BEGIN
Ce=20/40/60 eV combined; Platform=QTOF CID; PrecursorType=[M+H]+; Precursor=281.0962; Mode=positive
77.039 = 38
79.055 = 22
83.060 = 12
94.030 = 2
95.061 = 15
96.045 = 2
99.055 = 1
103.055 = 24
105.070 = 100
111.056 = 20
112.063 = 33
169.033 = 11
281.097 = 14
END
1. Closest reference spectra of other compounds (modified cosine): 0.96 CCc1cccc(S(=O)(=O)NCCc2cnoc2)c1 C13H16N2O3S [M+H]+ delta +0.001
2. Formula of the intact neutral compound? C13H16N2O3S
3. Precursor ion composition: C13H17N2O3S+
4. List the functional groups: sulfonamide, benzene ring
5. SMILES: c1ccc(S(=O)(=O)NCCc2cnoc2)c(CC)c1
